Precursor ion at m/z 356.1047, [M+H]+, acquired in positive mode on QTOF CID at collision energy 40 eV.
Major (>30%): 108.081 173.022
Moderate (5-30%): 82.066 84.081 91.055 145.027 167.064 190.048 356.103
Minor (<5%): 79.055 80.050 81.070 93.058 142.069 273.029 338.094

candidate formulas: C16H16F3N3OS (+2.3 ppm), C10H18F5N3O3S (-4.2 ppm), C18H17ClF3NO (+6.6 ppm), C10H21ClF3N3O3S (+8.4 ppm); 99 CHNOPSFCl formulas within 10 ppm
formula: C16H16F3N3OS
fragments: 338.094 C16H15F3N3S+, 190.048 C8H7F3NO+, 173.022 C8H4F3O+, 167.064 C8H11N2S+, 145.027 C7H4F3+, 84.081 C5H10N+, 82.066 C5H8N+
neutral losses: H2O (water) to 338.094
name: N-[5-(piperidin-4-yl)-1,3-thiazol-2-yl]-4-(trifluoromethyl)benzamide
smiles: O=C(Nc1ncc(C2CCNCC2)s1)c1ccc(C(F)(F)F)cc1
